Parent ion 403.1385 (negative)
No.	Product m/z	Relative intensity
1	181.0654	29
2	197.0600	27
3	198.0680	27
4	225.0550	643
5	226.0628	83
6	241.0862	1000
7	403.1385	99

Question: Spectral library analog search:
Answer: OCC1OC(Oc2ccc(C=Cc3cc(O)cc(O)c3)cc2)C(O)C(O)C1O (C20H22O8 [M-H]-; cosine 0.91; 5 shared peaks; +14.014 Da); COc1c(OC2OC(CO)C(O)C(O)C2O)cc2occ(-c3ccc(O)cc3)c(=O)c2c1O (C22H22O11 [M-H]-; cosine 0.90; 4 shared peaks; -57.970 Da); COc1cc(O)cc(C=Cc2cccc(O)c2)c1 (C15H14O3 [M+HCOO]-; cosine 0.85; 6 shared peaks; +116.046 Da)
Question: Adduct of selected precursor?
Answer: [M-H]-
Question: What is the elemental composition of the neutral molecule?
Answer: C21H24O8
Question: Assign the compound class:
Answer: Phenylpropanoids and polyketides > Stilbenes > Stilbene glycosides
Question: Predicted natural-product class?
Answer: Shikimates and Phenylpropanoids; Stilbenoids; Monomeric stilbenes
Question: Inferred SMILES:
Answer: COc1cc(O)cc(C=Cc2ccc(OC3OC(CO)C(O)C(O)C3O)cc2)c1
Question: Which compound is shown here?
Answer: Pinostilbenoside
Question: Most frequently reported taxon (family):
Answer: Pinaceae
Question: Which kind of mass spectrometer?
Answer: Orbitrap ID-X
Question: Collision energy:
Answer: NCE 15/20/60 merged
